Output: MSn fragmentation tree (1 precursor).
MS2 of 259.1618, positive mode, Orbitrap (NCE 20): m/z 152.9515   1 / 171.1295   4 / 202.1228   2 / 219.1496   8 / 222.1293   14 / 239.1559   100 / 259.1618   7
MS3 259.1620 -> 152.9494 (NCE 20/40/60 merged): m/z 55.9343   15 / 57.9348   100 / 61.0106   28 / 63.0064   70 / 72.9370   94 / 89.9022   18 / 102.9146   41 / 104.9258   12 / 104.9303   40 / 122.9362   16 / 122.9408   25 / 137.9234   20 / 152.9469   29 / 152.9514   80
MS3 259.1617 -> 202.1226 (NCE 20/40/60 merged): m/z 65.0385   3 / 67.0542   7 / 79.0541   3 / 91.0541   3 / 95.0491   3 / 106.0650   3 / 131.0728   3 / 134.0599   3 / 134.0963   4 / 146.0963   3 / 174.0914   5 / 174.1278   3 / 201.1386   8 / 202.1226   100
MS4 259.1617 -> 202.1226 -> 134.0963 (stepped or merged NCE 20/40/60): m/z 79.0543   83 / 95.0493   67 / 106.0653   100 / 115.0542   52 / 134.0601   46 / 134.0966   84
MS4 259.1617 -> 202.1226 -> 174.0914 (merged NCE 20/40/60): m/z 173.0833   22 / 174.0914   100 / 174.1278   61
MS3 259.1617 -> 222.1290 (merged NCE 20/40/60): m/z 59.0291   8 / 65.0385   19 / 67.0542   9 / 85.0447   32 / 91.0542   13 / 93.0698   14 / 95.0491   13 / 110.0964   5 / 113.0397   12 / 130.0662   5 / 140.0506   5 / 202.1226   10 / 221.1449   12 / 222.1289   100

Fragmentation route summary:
C13H21F2N2O+ -(F2H5N)-> C13H16NO+ -(C2H4)-> C11H12NO+
C13H21F2N2O+ -(FH4N)-> C13H17FNO+
Name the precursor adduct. [M+H]+. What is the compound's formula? C13H20F2N2O. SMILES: CC(F)(F)C1(C(=O)N2CC3CCCC3(N)C2)CC1.
